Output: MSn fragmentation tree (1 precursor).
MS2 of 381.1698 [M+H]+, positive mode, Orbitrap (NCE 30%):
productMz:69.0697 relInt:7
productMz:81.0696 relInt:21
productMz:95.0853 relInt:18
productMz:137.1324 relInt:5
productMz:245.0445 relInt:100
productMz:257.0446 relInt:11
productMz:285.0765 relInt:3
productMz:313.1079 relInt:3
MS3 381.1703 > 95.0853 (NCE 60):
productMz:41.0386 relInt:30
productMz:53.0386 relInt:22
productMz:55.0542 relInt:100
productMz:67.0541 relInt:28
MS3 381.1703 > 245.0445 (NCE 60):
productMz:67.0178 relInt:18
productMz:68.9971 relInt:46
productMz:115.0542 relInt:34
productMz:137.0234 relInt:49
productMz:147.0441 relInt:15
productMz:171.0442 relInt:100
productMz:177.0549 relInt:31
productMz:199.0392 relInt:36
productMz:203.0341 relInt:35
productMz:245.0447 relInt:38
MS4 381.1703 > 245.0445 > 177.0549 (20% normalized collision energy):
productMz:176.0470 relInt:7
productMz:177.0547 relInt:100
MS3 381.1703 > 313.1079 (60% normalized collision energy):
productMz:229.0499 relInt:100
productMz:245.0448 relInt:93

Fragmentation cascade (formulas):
C23H25O5+ -(C10H16)-> C13H9O5+
C23H25O5+ -(C5H8)-> C18H17O5+
Question: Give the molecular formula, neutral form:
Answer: C23H24O5
Question: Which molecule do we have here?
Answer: 7-[(2E)-3,7-dimethylocta-2,6-dienoxy]-1,3-dihydroxyxanthen-9-one
Question: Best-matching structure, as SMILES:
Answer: C(C=C(C)CCC=C(C)C)Oc1ccc2oc3cc(O)cc(O)c3c(=O)c2c1
Question: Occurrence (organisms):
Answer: Cratoxylum cochinchinense
